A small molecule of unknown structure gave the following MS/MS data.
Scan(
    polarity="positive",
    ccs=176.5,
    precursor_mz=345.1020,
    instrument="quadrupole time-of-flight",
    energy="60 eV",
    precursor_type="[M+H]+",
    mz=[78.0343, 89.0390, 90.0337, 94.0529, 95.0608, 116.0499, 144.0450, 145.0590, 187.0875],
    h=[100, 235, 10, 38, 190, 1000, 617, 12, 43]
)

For [M+H]+ the neutral molecule weighs 345.1020 - 1.0073 = 344.0947.
94 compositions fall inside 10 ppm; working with C16H16N4O3S (+1.2 ppm; RDBE 11).
Product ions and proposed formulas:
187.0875 C11H11N2O+, loss of C5H6N2O2S
144.0450 C9H6NO+, loss of C7H11N3O2S
116.0499 C8H6N+, loss of C8H11N3O3S
95.0608 C5H7N2+, loss of C11H10N2O3S
94.0529 C5H6N2+, loss of C11H11N2O3S
89.0390 C7H5+, loss of C9H12N4O3S
78.0343 C5H4N+, loss of C11H13N3O3S
Interpreted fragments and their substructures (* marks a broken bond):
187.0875 *CCNC(=O)c1cccc(CC#N)c1
144.0450 *C(=O)c1cccc(CC#N)c1
116.0499 *c1cccc(CC#N)c1
95.0608 *Nc1ccccn1
The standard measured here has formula C16H16N4O3S and structure N#CCc1cccc(C(=O)NCCS(=O)(=O)Nc2ccccn2)c1.
